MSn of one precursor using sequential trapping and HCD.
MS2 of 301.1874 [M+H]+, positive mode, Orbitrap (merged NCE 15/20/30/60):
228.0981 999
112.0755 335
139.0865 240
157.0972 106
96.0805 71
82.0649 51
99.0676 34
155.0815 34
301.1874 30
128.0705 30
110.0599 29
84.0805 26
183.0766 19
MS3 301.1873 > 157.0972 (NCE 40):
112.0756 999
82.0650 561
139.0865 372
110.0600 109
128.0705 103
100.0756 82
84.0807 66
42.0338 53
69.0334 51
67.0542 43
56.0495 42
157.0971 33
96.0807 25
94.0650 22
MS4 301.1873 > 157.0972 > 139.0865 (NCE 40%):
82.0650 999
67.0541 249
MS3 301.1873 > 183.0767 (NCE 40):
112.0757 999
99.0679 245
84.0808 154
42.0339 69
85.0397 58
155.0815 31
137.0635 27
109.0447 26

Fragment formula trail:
C13H25N4O4+ -(C6H12N2O2)-> C7H13N2O2+ -(H2O)-> C7H11N2O+
C13H25N4O4+ -(C5H14N2O)-> C8H11N2O3+
{"formula": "C13H24N4O4", "smiles": "CCCCNC(=O)NC(=O)CN1CCCC(O)(C(N)=O)C1"}
